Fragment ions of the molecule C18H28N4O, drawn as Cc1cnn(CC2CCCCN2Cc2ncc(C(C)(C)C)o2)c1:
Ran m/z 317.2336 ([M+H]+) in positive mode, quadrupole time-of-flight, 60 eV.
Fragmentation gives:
MAJOR (> 30 %): 110.097 [C7H12N+], 82.066 [C5H8N+]
MODERATE (5–30 %): 96.082 [C6H10N+], 94.066 [C6H8N+], 79.055 [C6H7+], 81.058 [C5H7N+], 80.050 [C5H6N+], 68.050 [C4H6N+], 95.074 [C6H9N+], 81.070 [C6H9+], 77.039 [C6H5+]
MINOR (≤ 5 %): 98.097 [C6H12N+], 95.061 [C5H7N2+]
Ion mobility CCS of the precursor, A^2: 182.3
